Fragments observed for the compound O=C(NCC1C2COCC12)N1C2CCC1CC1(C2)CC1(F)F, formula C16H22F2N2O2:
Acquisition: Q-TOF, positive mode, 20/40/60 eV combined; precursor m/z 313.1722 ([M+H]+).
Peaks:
**major (> 30 %)** 313.173 [C16H23F2N2O2+]
**moderate (5–30 %)** 91.055 93.071 109.045 [C7H6F+] 115.055 117.069 [C9H9+] 137.077 200.089 [C10H12F2NO+] 263.176 [C15H23N2O2+]
**minor (≤ 5 %)** 77.039 96.081 [C6H10N+] 113.077 [C7H10F+] 132.081 152.088 157.083 [C9H11F2+]
